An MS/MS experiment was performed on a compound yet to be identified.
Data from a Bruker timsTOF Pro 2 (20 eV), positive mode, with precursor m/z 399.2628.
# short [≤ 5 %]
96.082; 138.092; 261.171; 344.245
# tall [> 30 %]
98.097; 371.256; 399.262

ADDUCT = [M+H]+
NEUTRAL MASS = 398.2543
PRECURSOR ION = C20H31N8O+
FRAGMENTS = 138.092 C8H12NO+, 98.097 C6H12N+, 96.082 C6H10N+
FORMULA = C20H30N8O
RDBE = 10
GROUPS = amide, tertiary amine, aniline nitrogen, piperidine, pyrrolidine
SMILES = O=C(CCN1CCCCC1)NCC1CC2CCC(C1)N2c1nccn2nnnc12
